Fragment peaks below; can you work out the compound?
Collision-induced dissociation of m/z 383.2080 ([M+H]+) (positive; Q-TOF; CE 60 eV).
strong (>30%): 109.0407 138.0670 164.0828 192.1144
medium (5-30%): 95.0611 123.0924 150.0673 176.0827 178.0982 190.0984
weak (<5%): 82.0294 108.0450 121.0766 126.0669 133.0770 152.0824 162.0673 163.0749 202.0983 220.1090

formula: C21H26N4O3
name: 4-[1-(4-methoxypyrimidin-2-yl)piperidine-4-carbonyl]-2,2-dimethyl-3,4-dihydro-2H-1,4-benzoxazine
smiles: COc1ccnc(N2CCC(C(=O)N3CC(C)(C)Oc4ccccc43)CC2)n1
